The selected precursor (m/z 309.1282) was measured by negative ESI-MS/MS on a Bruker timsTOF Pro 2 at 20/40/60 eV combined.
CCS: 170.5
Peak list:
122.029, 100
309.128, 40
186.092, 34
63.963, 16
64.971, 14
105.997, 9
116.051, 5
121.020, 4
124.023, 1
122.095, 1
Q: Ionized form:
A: [M-H]-
Q: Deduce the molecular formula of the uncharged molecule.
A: C15H22N2O3S
Q: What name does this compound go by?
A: N-[(2-{[(propan-2-yl)sulfamoyl]methyl}phenyl)methyl]cyclopropanecarboxamide
Q: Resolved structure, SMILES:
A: CC(C)NS(=O)(=O)Cc1ccccc1CNC(=O)C1CC1
